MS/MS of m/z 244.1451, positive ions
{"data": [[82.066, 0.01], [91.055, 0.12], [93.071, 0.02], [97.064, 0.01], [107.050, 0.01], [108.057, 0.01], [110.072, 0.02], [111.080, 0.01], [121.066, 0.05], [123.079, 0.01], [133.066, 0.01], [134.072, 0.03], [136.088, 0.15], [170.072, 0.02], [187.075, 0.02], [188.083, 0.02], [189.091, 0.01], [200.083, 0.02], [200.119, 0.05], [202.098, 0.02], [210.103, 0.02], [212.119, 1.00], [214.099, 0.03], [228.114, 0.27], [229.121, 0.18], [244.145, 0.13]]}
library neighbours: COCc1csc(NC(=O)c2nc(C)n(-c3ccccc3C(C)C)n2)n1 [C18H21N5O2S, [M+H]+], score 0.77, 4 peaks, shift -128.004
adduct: [M+H]+
candidate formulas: C6H19ClFN7 (+1.5 ppm), C14H17N3O (+2.7 ppm), C9H17F4N3 (+8.1 ppm); 8 CHNOPSFCl formulas within 10 ppm
formula: C14H17N3O
fragments: 229.121 C13H15N3O+; 228.114 C13H14N3O+; 212.119 C13H14N3+; 200.119 C12H14N3+; 136.088 C7H10N3+; 121.066 C8H9O+; 91.055 C7H7+
diagnostic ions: 91.055 = benzyl/tropylium
groups: methoxy, benzene ring
smiles: COc1ccccc1Cc1nnc2n1CCCC2
instrument: Bruker timsTOF Pro 2
collision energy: 40 eV
ccs: 154.5
